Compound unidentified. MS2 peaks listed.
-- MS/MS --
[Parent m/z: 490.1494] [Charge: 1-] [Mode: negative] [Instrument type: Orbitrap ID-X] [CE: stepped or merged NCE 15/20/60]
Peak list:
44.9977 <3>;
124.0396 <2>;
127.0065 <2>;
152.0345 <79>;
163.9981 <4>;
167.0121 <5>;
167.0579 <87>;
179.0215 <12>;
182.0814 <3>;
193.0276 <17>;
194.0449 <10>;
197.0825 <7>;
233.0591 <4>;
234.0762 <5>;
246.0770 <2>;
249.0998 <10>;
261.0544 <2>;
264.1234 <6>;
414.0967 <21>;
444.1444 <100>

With [M+HCOO]- as the ion type, we get M = 490.1494 - 44.9982 = 445.1512.
Candidates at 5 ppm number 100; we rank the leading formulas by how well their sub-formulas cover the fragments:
C19H20FN7O5 +0.5 ppm, 100%
C20H24N5O5P -0.7 ppm, 100%
C16H25Cl2N9O2 +0.8 ppm, 100%
C21H24ClN5O4 -1.1 ppm, 100%
Coverage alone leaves C21H24ClN5O4 and C19H20FN7O5 tied. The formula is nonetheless C21H24ClN5O4 (-1.1 ppm, RDBE 12).
So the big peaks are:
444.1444 C21H23ClN5O4-, loss of formic acid from the adduct (CH2O2)
414.0967 C19H17ClN5O4-, loss of C3H8O2
Record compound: 1-{6-CHLORO-[1,2,4]TRIAZOLO[4,3-A]PYRIDIN-3-YL}-N-(3,4,5-TRIMETHOXYPHENYL)PIPERIDINE-3-CARBOXAMIDE [C21H24ClN5O4] COc1cc(NC(=O)C2CCCN(c3nnc4ccc(Cl)cn34)C2)cc(OC)c1OC
